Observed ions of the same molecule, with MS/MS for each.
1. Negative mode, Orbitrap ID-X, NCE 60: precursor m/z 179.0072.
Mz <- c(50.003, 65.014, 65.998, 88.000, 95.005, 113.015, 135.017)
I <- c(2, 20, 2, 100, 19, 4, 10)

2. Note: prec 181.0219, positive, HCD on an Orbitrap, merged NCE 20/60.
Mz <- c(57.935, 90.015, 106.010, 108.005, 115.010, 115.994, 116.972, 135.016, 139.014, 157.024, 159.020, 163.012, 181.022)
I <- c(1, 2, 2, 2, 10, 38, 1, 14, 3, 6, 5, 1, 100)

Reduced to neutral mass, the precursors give 180.0145 from 179.0072 as [M-H]-; 180.0146 from 181.0219 as [M+H]+.
Deduce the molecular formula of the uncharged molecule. C5H3F3N2O2
What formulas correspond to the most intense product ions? from the [M+H]+ precursor, 135.016 C4H2F3N2+; 115.010 C4HF2N2+
Translate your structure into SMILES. O=C(O)c1nc[nH]c1C(F)(F)F
